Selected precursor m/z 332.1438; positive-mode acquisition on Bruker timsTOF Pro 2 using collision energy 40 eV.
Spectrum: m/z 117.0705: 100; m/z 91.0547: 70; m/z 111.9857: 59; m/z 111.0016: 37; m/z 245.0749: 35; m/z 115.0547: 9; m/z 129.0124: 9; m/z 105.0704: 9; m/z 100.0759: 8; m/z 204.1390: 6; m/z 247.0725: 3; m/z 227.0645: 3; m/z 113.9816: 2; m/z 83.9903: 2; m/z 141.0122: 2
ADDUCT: [M+H]+
NEUTRAL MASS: 331.1354
FRAGMENTS: 245.0749 C13H13N2OS+, 129.0124 C4H5N2OS+, 117.0705 C9H9+, 115.0547 C9H7+, 111.9857 C4H2NOS+, 111.0016 C4H3N2S+, 105.0704 C8H9+, 91.0547 C7H7+
DIAGNOSTIC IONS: 100.0759 = methylene-morpholinium, 91.0547 = benzyl/tropylium
FORMULA: C17H21N3O2S
SMILES: O=C(NC(Cc1ccccc1)CN1CCOCC1)c1cscn1
